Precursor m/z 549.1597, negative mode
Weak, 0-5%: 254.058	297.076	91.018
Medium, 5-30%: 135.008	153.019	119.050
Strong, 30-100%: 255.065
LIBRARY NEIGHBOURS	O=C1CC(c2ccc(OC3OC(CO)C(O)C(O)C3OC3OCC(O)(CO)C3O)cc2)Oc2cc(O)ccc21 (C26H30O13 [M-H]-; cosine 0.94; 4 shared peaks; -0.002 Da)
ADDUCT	[M-H]-
FORMULA	C26H30O13
FRAGMENTS	255.065 C15H11O4-, 153.019 C7H5O4-, 135.008 C7H3O3-, 119.050 C8H7O-
CLASS	Phenylpropanoids and polyketides / Flavonoids
SMILES	O=C(C=Cc1ccc(OC2OC(CO)C(O)C(O)C2OC2OCC(O)(CO)C2O)cc1)c1ccc(O)cc1O
NAME	Isoliquiritin apioside
REPORTED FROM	Glycyrrhiza uralensis, Glycyrrhiza inflata, Glycyrrhiza glabra and 1 more
INSTRUMENT	Orbitrap ID-X
COLLISION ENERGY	NCE 45
